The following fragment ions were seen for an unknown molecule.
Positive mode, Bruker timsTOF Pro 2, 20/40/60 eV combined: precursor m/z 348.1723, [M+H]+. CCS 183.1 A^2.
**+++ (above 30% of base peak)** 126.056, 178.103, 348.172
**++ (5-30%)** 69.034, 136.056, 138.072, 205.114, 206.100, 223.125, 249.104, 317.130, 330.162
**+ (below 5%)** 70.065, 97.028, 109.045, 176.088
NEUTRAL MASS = 347.1645
FRAGMENTS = 249.104 C13H14FN2O2+; 223.125 C12H16FN2O+; 178.103 C11H13FN+; 138.072 C8H9FN+; 126.056 C6H8NO2+
FORMULA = C18H22FN3O3
SMILES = CNC(=O)C1(C(=O)NC2CCCN(c3ccc(F)cc3C)C2=O)CC1
NAME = N1-[1-(4-fluoro-2-methylphenyl)-2-oxopiperidin-3-yl]-N'1-methylcyclopropane-1,1-dicarboxamide
